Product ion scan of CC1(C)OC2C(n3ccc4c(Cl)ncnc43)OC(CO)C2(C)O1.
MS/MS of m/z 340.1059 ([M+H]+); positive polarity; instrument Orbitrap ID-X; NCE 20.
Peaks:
83.0491,3 = C5H7O+ | 111.0442,3 = C6H7O2+ | 129.0547,15 = C6H9O3+ | 154.0167,100 = C6H5ClN3+ | 282.0642,40 = C12H13ClN3O3+ | 340.1060,5 = C15H19ClN3O4+
